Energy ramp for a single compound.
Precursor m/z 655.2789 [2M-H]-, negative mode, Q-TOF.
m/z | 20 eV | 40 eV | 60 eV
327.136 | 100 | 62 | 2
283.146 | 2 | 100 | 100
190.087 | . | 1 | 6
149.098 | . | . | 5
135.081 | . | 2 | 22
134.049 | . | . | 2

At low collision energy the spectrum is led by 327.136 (C18H19N2O4-); at high energy, 283.146 (C17H19N2O2-) takes over.
1. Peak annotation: 327.136 C18H19N2O4-; 283.146 C17H19N2O2-; 135.081 C9H11O-
2. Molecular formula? C18H20N2O4
3. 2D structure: c1c(OC)cccc1C(C)(C)CNC(=O)c1cccc(C(=O)O)n1
